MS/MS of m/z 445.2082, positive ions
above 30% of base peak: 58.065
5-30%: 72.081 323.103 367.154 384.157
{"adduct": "[M+H]+", "formula": "C22H28N4O6", "precursor_ion": "C22H29N4O6+", "class": "Anthracenes / Anthraquinones", "groups": "ketone; phenol; aniline nitrogen; benzene ring", "name": "Banoxantrone", "smiles": "C(C[N+](C)(C)[O-])Nc1ccc(NCC[N+](C)(C)[O-])c2c1C(=O)c1c(O)ccc(O)c1C2=O", "instrument": "Orbitrap ID-X", "collision_energy": "NCE 20"}
